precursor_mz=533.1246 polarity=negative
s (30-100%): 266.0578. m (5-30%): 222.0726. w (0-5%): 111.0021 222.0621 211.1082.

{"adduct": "[2M-H]-", "neutral_mass": "267.0662", "formula": "C13H14ClNO3", "smiles": "O=C(O)C1CCCN(C(=O)c2ccccc2Cl)C1", "instrument": "Bruker timsTOF Pro 2", "collision_energy": "20/40/60 eV combined", "ccs": "217.2"}
